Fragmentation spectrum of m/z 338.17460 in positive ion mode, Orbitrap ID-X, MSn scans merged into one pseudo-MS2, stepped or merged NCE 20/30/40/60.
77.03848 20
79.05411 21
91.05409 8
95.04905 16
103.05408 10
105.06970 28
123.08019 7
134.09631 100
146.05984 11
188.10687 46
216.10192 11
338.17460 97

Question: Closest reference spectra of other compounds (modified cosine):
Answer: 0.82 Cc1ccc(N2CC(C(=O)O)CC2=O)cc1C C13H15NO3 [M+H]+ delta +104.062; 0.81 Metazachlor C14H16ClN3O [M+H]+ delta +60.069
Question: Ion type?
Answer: [M+H]+
Question: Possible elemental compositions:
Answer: C21H23NO3 (-1.4 ppm), C12H25FN5O3P (-1.7 ppm), C15H29Cl2N3O (-4.3 ppm); 20 CHNOPSFCl formulas within 5 ppm
Question: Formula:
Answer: C21H23NO3
Question: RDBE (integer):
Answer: 11
Question: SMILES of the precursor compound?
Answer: c1(N2CC(C(=O)Oc3cc(C)ccc3C)CC2=O)ccc(C)cc1C
